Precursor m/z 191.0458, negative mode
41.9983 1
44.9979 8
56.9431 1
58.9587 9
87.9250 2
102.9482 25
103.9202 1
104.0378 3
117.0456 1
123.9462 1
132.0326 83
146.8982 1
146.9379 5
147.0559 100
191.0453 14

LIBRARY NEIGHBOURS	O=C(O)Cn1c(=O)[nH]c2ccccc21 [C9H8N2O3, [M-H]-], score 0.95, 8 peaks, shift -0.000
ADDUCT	[M-H]-
NEUTRAL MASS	192.0535
CANDIDATE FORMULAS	C7H10F2N2S (-1.0 ppm), C9H8N2O3 (-2.2 ppm)
FORMULA	C9H8N2O3
GROUPS	carboxylic acid; benzene ring; imidazole
SMILES	c1cc(C(=O)O)cc2[nH]c(=O)n(C)c12
INSTRUMENT	Orbitrap ID-X, MSn scans merged into one pseudo-MS2
COLLISION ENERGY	merged NCE 20/30/40/60
